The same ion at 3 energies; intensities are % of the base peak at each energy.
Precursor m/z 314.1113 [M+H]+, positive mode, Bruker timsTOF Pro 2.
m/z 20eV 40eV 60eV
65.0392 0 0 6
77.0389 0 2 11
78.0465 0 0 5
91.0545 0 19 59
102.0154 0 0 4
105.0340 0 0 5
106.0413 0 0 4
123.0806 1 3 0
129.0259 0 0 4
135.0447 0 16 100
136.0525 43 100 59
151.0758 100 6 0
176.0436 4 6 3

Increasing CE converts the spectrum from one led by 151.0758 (C9H11O2+) to one led by 135.0447 (C8H7O2+).
1. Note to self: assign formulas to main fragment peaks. 151.0758 C9H11O2+; 135.0447 C8H7O2+; 91.0545 C7H7+; 77.0389 C6H5+
2. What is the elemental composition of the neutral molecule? C14H14F3N3O2
3. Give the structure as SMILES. COc1cccc(CNc2nccc(C(F)(F)F)n2)c1OC
